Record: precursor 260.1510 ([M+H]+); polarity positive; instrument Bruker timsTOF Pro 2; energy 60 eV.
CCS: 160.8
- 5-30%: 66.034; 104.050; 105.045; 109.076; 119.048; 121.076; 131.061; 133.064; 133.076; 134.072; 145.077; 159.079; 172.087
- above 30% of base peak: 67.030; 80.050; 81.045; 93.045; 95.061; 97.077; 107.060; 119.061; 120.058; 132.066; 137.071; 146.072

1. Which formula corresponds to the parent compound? C13H17N5O
2. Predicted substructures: aniline nitrogen, morpholine, pyrazole, pyrimidine
3. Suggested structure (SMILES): Cc1cc(C)n(-c2cc(N3CCOCC3)ncn2)n1
4. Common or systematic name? 4-[6-(3,5-dimethyl-1H-pyrazol-1-yl)pyrimidin-4-yl]morpholine
